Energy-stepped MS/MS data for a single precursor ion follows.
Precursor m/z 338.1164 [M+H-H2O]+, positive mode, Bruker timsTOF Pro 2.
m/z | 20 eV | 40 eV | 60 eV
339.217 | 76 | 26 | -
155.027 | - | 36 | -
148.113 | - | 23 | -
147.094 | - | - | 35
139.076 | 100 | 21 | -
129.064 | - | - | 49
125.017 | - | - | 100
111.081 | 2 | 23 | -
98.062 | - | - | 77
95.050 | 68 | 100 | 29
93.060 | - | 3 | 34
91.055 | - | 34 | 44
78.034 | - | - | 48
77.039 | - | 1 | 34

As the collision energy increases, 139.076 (C8H11O2+) gives way to 125.017 (C7H6Cl+) as the dominant ion.
Question: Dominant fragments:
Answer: 155.027 C8H8ClO+, 139.076 C8H11O2+, 125.017 C7H6Cl+, 111.081 C7H11O+, 98.062 C5H8NO+, 95.050 C6H7O+, 93.060 C6H7N+, 91.055 C7H7+
Question: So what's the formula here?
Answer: C17H22ClNO5
Question: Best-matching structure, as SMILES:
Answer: Cc1ccc(Cl)c(OCC(=O)NCC(C(=O)O)C2CCOCC2)c1
